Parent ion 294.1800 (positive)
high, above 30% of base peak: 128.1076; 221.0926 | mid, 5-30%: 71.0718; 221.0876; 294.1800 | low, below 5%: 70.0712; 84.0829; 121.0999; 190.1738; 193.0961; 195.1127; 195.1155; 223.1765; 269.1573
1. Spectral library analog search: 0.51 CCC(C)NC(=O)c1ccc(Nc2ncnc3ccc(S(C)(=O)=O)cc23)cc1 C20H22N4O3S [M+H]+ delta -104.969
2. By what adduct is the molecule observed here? [M+Na]+
3. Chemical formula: C13H25N3O3
4. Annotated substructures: amide; imide; tertiary amine; urea; morpholine
5. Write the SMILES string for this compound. C(C)(C)(C)NC(=O)NC(=O)CN1CC(C)OC(C)C1
6. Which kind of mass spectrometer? Bruker timsTOF Pro 2
7. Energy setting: stepped 20/40/60 eV
8. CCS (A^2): 181.5
